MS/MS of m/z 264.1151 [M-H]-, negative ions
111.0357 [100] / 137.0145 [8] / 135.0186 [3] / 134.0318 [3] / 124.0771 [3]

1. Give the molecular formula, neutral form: C13H16FN3O2
2. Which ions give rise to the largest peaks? 124.0771 C7H10NO-, 111.0357 C5H4FN2-
3. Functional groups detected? urea; pyridine; morpholine; aryl fluoride
4. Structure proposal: c1cc(NC(=O)N2CCOCC2C2CC2)c(F)cn1
5. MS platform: Bruker timsTOF Pro 2
6. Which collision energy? 40 eV
7. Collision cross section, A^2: 172.2
